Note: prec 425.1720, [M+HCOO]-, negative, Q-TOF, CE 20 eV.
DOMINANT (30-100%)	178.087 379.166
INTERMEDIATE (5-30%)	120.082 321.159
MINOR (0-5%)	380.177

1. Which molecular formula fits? C22H24N2O4
2. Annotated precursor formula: C23H25N2O6-
3. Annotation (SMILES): o1c(C(C)NC(=O)Cc2cccc(OCC(=O)NC)c2)c(C)c2ccccc12
4. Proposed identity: N-methyl-2-[3-({[(1S)-1-(3-methyl-1-benzofuran-2-yl)ethyl]carbamoyl}methyl)phenoxy]acetamide
